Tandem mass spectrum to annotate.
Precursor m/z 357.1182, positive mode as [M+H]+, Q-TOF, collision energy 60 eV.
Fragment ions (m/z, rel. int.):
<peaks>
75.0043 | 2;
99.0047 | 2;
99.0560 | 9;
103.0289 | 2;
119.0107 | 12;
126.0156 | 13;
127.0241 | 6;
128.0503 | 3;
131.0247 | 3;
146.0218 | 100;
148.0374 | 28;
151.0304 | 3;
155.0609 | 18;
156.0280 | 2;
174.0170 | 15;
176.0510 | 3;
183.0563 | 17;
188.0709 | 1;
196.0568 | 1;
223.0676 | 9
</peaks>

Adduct [M+H]+ -> M = 357.1182 - 1.0073 = 356.1109 Da
Mass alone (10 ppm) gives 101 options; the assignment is C15H15F3N4O3, error +3.6 ppm, RDBE 9.
Can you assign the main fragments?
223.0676 C11H9F2N2O+, loss of C4H7FN2O2
174.0170 C7H3F3NO+, loss of C8H13N3O2
148.0374 C6H5F3N+, loss of C9H11N3O3
146.0218 C6H3F3N+, loss of C9H13N3O3
99.0560 C4H7N2O+, loss of C11H9F3N2O2
Portions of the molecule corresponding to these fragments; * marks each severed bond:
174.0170 *C(=O)c1ccncc1C(F)(F)F
148.0374 *c1ccncc1C(F)(F)F
146.0218 *c1ccncc1C(F)(F)F
99.0560 *Oc1cnn(C)c1
Identification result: (3R,4R)-4-[(1-methyl-1H-pyrazol-4-yl)oxy]-1-[3-(trifluoromethyl)pyridine-4-carbonyl]pyrrolidin-3-ol (C15H15F3N4O3) with SMILES Cn1cc(OC2CN(C(=O)c3ccncc3C(F)(F)F)CC2O)cn1.
